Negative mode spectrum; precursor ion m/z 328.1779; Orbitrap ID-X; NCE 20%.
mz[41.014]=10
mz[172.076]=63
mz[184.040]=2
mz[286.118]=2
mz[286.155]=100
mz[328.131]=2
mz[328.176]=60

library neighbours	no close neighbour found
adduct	[M-H]-
formula	C17H23N5O2
precursor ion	C17H22N5O2-
fragments	172.076 C11H10NO-, 41.014 CHN2-
name	H-Arg-4MbetaNA
smiles	c12ccccc1c(OC)cc(NC(=O)C(N)CCCN=C(N)N)c2
